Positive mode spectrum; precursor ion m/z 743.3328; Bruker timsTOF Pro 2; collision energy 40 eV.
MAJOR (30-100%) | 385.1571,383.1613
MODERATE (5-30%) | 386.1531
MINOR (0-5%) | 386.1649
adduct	[2M+Na]+
formula	C19H25ClN4O
